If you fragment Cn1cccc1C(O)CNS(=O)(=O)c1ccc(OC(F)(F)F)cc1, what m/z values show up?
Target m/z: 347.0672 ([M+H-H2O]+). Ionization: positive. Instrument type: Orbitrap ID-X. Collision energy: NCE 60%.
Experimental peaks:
```text
67.0413: I = 5 C4H5N+
80.0491: I = 65 C5H6N+
81.0569: I = 13 C5H7N+
93.0569: I = 10 C6H7N+
94.0648: I = 48 C6H8N+
104.0490: I = 3 C7H6N+
105.0569: I = 3 C7H7N+
106.0647: I = 20 C7H8N+
107.0600: I = 21 C6H7N2+
113.0393: I = 3
121.0756: I = 40 C7H9N2+
122.0834: I = 100 C7H10N2+
```
